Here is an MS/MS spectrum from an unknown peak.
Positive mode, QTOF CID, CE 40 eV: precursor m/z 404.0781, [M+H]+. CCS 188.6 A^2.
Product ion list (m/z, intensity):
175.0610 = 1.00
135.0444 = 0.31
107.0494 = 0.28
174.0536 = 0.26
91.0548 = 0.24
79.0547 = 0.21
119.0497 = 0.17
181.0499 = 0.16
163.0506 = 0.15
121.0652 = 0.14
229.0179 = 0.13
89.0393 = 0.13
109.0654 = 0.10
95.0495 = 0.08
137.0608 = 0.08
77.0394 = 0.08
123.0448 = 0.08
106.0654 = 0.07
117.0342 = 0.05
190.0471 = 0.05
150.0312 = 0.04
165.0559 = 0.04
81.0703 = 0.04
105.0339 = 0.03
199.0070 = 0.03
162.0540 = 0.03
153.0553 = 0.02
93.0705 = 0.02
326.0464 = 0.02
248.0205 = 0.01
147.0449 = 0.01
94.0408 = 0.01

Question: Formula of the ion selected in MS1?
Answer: C17H17F3NO5S+
Question: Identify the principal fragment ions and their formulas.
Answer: 229.0179 C9H9O5S+; 174.0536 C8H7F3N+; 135.0444 C8H7O2+; 121.0652 C8H9O+; 107.0494 C7H7O+; 106.0654 C7H8N+; 91.0548 C7H7+; 79.0547 C6H7+
Question: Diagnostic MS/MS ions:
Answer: 121.0652 = methoxybenzyl, 107.0494 = hydroxybenzyl, 91.0548 = benzyl/tropylium
Question: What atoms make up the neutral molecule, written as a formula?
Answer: C17H16F3NO5S
Question: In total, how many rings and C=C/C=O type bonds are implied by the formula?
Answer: 9
Question: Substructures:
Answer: carboxylic acid; methoxy; aniline nitrogen; sulfonamide; benzene ring; trifluoromethyl
Question: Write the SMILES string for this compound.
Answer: COc1ccc(CC(=O)O)cc1S(=O)(=O)Nc1ccc(C)c(C(F)(F)F)c1
